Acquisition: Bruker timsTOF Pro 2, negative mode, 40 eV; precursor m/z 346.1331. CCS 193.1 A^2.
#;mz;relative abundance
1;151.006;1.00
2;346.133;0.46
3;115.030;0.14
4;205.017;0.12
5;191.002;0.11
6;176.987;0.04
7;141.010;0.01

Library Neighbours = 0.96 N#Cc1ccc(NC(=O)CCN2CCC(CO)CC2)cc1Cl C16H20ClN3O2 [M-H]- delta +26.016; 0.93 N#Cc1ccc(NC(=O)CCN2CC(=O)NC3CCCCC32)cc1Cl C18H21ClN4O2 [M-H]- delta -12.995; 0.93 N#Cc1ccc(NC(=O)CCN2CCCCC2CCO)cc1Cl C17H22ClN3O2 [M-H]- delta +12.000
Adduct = [M-H]-
Formula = C18H22ClN3O2
Fragments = 205.017 C10H6ClN2O-; 191.002 C9H4ClN2O-; 176.987 C8H2ClN2O-; 151.006 C7H4ClN2-; 115.030 C7H3N2-
Smiles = CC1CN(CCC(=O)Nc2ccc(C#N)c(Cl)c2)CC(C2CC2)O1
